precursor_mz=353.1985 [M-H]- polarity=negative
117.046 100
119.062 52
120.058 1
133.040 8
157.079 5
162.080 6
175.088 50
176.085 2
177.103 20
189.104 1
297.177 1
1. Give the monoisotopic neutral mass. 354.2056
2. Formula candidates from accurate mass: C20H26N4O2 (+0.6 ppm), C15H26F4N4O (+4.2 ppm), C14H31ClN4O4 (+6.8 ppm), C17H30N4O2S (-9.0 ppm); 38 CHNOPSFCl formulas within 10 ppm
3. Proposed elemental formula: C20H26N4O2
4. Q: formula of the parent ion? C20H25N4O2-
5. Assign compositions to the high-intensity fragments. 177.103 C10H13N2O-, 175.088 C10H11N2O-, 162.080 C9H10N2O-, 133.040 C7H5N2O-, 119.062 C7H7N2-, 117.046 C7H5N2-
6. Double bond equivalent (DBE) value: 10
7. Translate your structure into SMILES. CCc1nn(C)c(CC)c1CC(=O)N1CC(C)C(=O)Nc2ccccc21
8. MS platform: Bruker timsTOF Pro 2
9. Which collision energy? 40 eV
10. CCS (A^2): 184.1
